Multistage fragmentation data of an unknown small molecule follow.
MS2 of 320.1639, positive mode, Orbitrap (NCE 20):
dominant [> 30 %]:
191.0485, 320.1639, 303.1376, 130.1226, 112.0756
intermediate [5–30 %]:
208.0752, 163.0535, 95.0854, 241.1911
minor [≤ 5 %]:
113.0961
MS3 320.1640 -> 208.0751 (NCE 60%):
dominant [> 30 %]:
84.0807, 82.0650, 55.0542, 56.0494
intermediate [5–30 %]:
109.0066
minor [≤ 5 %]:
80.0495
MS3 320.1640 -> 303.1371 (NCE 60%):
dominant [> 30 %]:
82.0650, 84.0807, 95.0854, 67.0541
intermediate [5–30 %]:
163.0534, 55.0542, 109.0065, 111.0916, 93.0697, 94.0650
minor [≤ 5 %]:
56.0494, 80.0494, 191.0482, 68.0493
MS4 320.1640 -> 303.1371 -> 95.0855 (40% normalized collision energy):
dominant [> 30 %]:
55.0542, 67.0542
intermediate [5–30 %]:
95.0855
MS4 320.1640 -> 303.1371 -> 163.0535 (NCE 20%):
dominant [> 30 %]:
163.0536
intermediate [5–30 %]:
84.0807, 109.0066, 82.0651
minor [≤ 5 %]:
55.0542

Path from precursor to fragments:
C13H26N3O4S+ -(C7H12O)-> C6H14N3O3S+
C13H26N3O4S+ -(H3N)-> C13H23N2O4S+ -(C6H12N2O4S)-> C7H11+
C13H26N3O4S+ -(H3N)-> C13H23N2O4S+ -(C8H12O2)-> C5H11N2O2S+
Adduct	[M+H]+
Formula	C13H25N3O4S
Smiles	NS(=O)(=O)N1CCC(C(=O)NC2CCC(CO)CC2)CC1
